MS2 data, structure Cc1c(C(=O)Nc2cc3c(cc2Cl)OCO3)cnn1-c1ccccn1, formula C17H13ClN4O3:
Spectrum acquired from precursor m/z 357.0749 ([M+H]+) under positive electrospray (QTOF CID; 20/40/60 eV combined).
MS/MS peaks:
strong (>30%): 186.0671 357.0749
medium (5-30%): 78.0344 145.0406
weak (<5%): 117.0582 119.0611 131.0617 136.0401 137.0240 160.0879 170.0014
